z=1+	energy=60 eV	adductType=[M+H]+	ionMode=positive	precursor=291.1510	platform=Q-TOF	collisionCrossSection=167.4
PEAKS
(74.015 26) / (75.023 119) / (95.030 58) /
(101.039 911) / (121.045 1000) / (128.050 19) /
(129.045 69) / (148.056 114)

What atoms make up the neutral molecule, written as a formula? C16H19FN2O2
What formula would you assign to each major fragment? 148.056 C9H7FN+; 95.030 C6H4F+; 75.023 C6H3+
Give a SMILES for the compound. c1ccc(-c2nc(CN3CCOCC3(C)C)co2)cc1F
What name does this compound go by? 4-{[2-(3-fluorophenyl)-1,3-oxazol-4-yl]methyl}-3,3-dimethylmorpholine
